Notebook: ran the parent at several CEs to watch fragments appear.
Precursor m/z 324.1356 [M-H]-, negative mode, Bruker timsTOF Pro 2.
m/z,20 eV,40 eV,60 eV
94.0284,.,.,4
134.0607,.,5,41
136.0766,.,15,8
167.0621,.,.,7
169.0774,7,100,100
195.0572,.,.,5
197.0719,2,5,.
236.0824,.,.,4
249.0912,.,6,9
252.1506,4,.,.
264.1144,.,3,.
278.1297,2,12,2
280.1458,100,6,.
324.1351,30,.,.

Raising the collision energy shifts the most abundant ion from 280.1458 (C17H18N3O-) to 169.0774 (C11H9N2-).
1. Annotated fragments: 280.1458 C17H18N3O-; 278.1297 C17H16N3O-; 169.0774 C11H9N2-
2. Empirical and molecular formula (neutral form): C18H19N3O3
3. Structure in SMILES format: Cc1nc(-c2ccccc2)ncc1C(=O)N1CCCCC1C(=O)O
